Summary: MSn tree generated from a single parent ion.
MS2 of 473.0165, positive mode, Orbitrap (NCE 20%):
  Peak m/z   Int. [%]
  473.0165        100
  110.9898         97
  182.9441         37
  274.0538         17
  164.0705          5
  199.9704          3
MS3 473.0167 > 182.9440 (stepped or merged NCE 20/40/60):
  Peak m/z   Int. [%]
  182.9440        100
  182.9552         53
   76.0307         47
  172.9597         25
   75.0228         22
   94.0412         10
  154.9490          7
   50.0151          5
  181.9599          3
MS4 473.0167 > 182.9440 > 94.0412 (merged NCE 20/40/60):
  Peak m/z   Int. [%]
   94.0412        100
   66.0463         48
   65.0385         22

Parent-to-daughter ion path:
C21H18BrN2O4S+ -(C14H14N2O3S)-> C7H4BrO+
Q: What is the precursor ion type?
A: [M+H]+
Q: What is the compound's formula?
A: C21H17BrN2O4S
Q: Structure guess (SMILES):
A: CCOc1cc(C=NNC(=O)c2ccc(Br)cc2)ccc1OC(=O)c1cccs1
